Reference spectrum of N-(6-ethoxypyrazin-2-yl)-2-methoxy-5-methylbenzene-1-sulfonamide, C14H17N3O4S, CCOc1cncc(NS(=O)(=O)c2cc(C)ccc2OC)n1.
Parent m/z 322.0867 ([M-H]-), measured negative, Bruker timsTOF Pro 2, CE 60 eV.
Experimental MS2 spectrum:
	(82.0171 0.29)
	(92.0253 0.33)
	(109.0283 0.90)
	(110.0357 0.26)
	(121.0525 0.24)
	(132.0452 1.00)
	(145.0525 0.20)
	(171.0559 0.39)
	(212.0461 0.28)
	(213.0550 0.21)
	(234.0344 0.21)
	(249.0208 0.35)
Collision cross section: 169.5
